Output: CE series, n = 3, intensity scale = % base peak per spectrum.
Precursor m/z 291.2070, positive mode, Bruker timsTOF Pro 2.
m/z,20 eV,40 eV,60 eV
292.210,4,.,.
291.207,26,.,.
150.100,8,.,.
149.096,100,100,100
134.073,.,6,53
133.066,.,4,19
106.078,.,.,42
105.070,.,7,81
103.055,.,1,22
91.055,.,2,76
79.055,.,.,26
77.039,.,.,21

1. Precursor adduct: [M+H]+
2. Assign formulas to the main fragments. 149.096 C10H13O+; 134.073 C9H10O+; 133.066 C9H9O+; 106.078 C8H10+; 105.070 C8H9+; 103.055 C8H7+; 91.055 C7H7+; 79.055 C6H7+
3. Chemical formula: C17H26N2O2
4. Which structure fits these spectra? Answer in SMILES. COc1c(C)cc(CN(C)C(=O)C2CCC(N)C2)cc1C
